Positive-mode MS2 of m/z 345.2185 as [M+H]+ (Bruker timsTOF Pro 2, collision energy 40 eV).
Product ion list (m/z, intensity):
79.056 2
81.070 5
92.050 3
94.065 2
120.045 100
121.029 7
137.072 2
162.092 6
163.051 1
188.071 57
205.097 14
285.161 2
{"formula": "C20H28N2O3", "smiles": "C(=O)(Nc1ccc(C(=O)NC2CCC(OC(C)C)CC2)cc1)C1CC1", "name": "4-cyclopropaneamido-N-[4-(propan-2-yloxy)cyclohexyl]benzamide"}
